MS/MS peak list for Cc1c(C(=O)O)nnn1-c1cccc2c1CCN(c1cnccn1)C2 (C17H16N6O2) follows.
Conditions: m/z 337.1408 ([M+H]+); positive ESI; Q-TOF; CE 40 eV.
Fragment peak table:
major [>30%] at m/z 143.0737 / 155.0738 / 158.0975 / 168.0815 / 170.0970.
moderate [5-30%] at m/z 108.0567 [C5H6N3+] / 184.0758 / 185.1083.
CCS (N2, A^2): 188.4
